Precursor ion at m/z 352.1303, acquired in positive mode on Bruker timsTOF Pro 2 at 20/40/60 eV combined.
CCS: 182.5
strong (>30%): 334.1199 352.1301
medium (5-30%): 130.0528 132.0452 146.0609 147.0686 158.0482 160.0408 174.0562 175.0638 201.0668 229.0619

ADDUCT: [M+H]+
FORMULA: C19H17N3O4
SMILES: COc1ccc(-n2ccc(=O)c(C(=O)Nc3ccccc3OC)n2)cc1
